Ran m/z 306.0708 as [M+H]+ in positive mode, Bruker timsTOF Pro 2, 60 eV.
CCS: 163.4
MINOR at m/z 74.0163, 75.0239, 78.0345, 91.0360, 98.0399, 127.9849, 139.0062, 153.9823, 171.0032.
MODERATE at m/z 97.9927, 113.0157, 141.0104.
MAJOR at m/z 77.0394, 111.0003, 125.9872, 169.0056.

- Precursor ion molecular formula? C13H15ClF2NO3+
- Top-ranked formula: C13H14ClF2NO3
- Moieties: amide, alcohol, methoxy, benzene ring, pyrrolidine, aryl chloride
- SMILES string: COc1ccc(C(=O)N2CCC(O)(C(F)F)C2)c(Cl)c1
